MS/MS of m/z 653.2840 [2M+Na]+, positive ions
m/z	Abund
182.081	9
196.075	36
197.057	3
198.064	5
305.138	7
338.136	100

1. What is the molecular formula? C18H21NO4
2. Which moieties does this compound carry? carboxylic acid; amide; benzene ring
3. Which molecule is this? 2-(4-{1H,1aH,6H,6aH-cyclopropa[a]indene-1-amido}oxan-4-yl)acetic acid
4. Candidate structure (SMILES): c12ccccc1CC1C(C(=O)NC3(CC(=O)O)CCOCC3)C21
5. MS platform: Bruker timsTOF Pro 2
6. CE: 60 eV
7. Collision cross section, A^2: 259.9
